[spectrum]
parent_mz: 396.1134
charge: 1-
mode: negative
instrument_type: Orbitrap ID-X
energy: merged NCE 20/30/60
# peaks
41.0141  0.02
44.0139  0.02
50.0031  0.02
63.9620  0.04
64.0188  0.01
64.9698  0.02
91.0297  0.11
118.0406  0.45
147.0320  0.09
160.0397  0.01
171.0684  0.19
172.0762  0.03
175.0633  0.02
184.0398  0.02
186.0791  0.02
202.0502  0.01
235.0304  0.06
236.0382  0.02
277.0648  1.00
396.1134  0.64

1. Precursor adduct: [M-H]-
2. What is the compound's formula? C19H19N5O3S
3. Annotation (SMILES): CC(NS(=O)(=O)c1cc2c3c(c1)CC(=O)N3CCC2)c1nnc2ccccn12
